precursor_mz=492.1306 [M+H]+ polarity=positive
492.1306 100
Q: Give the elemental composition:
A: C22H20F3N5O3S
Q: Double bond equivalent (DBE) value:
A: 14
Q: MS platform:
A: Orbitrap ID-X
Q: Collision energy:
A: NCE 20
